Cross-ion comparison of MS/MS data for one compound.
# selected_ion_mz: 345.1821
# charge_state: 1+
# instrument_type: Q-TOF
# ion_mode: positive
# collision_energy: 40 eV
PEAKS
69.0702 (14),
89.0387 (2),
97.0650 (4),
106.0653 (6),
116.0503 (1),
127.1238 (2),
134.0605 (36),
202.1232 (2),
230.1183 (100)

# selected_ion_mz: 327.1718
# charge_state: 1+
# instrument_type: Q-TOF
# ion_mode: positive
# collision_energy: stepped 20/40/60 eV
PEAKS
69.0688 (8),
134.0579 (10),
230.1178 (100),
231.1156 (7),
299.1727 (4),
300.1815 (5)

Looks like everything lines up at 344.1748 from 345.1821 as [M+H]+, 344.1751 from 327.1718 as [M+H-H2O]+ neutral.
FORMULA: C19H24N2O4
FRAGMENTS: from the [M+H-H2O]+ precursor, 299.1727 C18H23N2O2+; 230.1178 C14H16NO2+; 134.0579 C8H8NO+; 69.0688 C5H9+
SMILES: O=C(NC1(C(=O)O)CCC1)c1ccc(CNC(=O)C2CCCC2)cc1
